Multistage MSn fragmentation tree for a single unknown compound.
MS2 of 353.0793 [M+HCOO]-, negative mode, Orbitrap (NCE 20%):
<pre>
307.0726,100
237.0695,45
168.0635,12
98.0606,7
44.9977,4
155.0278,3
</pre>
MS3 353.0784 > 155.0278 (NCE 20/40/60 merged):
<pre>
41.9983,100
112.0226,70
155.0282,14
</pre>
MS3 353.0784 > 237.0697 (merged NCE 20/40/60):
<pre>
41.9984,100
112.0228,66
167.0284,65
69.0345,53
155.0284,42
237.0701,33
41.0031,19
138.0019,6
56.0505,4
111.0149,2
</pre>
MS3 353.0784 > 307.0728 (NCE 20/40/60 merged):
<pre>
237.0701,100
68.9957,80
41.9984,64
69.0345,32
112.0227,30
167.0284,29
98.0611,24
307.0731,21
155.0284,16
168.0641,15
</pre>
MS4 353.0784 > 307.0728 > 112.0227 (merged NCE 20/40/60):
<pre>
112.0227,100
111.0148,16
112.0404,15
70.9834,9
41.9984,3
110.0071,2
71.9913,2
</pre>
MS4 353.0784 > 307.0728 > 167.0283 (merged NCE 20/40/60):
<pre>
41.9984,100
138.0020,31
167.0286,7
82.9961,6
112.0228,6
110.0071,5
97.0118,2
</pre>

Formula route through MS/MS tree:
C13H16F3N2O4S- -(CH2O2)-> C12H14F3N2O2S- -(C7H8F3NO2)-> C5H6NS-
C13H16F3N2O4S- -(CH2O2)-> C12H14F3N2O2S- -(C5H7F3O)-> C7H7N2OS-
{"formula": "C12H15F3N2O2S", "smiles": "Cc1cscc1NC(=O)N1CCC(O)(C(F)(F)F)CC1"}
